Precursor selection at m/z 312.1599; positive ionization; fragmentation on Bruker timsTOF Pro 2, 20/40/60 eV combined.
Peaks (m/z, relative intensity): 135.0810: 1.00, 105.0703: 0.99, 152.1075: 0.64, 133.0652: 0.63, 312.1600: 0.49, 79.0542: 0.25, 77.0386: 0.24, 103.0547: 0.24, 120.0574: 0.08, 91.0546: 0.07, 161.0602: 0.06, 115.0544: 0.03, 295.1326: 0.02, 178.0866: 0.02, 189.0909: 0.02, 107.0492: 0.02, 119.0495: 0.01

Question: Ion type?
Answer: [M+H]+
Question: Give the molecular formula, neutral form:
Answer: C19H21NO3
Question: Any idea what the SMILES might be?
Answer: COc1cccc(CCNC(=O)C2COc3ccccc3C2)c1
